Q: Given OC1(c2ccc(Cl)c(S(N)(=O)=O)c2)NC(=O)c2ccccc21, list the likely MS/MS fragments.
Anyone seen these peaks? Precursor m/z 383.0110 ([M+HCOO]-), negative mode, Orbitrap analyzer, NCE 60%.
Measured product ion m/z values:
Peak m/z,Height,label
235.050,0.04,
219.055,0.05,
189.972,0.07,
153.996,0.10,
146.024,1.00,
126.011,0.04,
91.018,0.02,
90.034,0.04,C6H4N-
79.981,0.63,H2NO2S-
77.965,0.09,NO2S-
61.970,0.10,NOS-
41.998,0.04,CNO-
